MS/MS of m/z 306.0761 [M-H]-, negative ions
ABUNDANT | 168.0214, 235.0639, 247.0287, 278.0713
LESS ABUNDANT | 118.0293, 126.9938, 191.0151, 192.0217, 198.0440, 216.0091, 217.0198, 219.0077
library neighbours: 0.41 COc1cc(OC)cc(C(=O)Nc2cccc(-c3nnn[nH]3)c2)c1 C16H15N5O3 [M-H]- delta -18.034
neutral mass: 307.0836
formula: C13H14ClN5O2
fragments: 219.0077 C9H4ClN4O-, 168.0214 C8H7ClNO-, 126.9938 C6H4ClO-, 118.0293 C7H4NO-
smiles: NCCn1cc(C(=O)NC2COc3c(Cl)cccc32)nn1
instrument: Bruker timsTOF Pro 2
collision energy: stepped 20/40/60 eV
ccs: 177.2
